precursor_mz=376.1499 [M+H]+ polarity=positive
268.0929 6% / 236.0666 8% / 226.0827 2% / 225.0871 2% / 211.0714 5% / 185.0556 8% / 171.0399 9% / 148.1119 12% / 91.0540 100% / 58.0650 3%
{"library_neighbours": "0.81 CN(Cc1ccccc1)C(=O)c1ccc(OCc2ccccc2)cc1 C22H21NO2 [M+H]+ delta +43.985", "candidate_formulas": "C18H21N3O6 (-1.1 ppm), C9H23F2N9OS2 (-2.3 ppm), C12H30N3O4PS2 (+2.9 ppm); 46 CHNOPSFCl formulas within 5 ppm", "formula": "C18H21N3O6", "fragments": "268.0929 C11H14N3O5+; 236.0666 C10H10N3O4+; 211.0714 C9H11N2O4+; 185.0556 C7H9N2O4+; 171.0399 C6H7N2O4+; 148.1119 C10H14N+; 91.0540 C7H7+; 58.0650 C3H8N+", "diagnostic_ions": "91.0540 = benzyl/tropylium", "rdbe": "10", "smiles": "COC(=O)c1nc(C(C)(C)NC(=O)OCc2ccccc2)n(C)c(=O)c1O", "instrument": "Orbitrap ID-X", "collision_energy": "NCE 30%"}
